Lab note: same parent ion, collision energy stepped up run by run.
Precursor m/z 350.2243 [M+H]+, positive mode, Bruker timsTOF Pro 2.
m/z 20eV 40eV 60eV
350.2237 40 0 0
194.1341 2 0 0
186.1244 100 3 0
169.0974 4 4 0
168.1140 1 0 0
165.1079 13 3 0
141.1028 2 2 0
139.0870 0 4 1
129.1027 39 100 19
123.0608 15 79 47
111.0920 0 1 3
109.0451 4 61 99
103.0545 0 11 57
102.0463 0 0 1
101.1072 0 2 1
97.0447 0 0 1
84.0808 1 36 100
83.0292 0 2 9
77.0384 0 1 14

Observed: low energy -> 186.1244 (C8H16N3O2+) base peak; high energy -> 84.0808 (C5H10N+) base peak.
FRAGMENTS	186.1244 C8H16N3O2+, 165.1079 C11H14F+, 129.1027 C6H13N2O+, 123.0608 C8H8F+, 109.0451 C7H6F+, 84.0808 C5H10N+, 77.0384 C6H5+
FORMULA	C19H28FN3O2
SMILES	CC(C)(C)C(NCC(=O)NC1CCCCNC1=O)c1cccc(F)c1
